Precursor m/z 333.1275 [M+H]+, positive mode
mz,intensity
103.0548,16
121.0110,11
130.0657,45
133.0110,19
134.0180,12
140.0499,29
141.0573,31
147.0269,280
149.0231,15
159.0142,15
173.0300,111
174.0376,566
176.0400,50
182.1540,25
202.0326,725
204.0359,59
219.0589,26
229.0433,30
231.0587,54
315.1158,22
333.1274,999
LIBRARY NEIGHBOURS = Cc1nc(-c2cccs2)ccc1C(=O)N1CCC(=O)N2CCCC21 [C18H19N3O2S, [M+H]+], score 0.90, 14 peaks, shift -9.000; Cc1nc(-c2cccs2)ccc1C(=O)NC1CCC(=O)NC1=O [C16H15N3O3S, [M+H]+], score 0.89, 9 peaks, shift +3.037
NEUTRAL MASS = 332.1195
FORMULA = C17H20N2O3S
RDBE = 9
GROUPS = amide, alcohol, pyridine, thiophene
SMILES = Cc1nc(-c2cccs2)ccc1C(=O)NCC1(O)CCOC1C
INSTRUMENT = Bruker timsTOF Pro 2
COLLISION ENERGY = 20/40/60 eV combined
CCS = 184.9
